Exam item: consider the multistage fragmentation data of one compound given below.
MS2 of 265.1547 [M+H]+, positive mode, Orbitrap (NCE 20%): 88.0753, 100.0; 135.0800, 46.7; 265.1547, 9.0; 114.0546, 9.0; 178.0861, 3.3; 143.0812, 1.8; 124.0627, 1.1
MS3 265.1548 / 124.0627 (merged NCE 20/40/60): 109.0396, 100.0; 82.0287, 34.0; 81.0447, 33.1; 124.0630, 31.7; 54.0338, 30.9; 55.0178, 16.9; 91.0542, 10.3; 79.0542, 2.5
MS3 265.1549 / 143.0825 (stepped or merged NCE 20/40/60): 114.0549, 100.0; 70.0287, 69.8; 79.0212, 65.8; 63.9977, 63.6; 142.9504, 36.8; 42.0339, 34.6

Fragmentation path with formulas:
C14H21N2O3+, minus C8H13O2 gives C6H8N2O+
C14H21N2O3+, minus C8H10O gives C6H11N2O2+
formula	C14H20N2O3
smiles	COc1cc(C)cc(CNC(=O)N2CCOCC2)c1
